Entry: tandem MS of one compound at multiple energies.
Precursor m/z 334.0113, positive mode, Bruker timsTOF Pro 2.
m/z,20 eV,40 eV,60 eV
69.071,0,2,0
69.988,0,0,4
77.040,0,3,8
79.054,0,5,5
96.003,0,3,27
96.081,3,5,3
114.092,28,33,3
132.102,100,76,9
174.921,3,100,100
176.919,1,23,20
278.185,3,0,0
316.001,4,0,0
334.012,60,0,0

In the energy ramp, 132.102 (C6H14NO2+) starts as the base peak and 174.921 (C5H4BrS+) ends as it.
{"adduct": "[M+H]+", "formula": "C12H16BrNO3S", "smiles": "C1CC(CO)N(C(=O)Cc2cscc2Br)C1CO"}
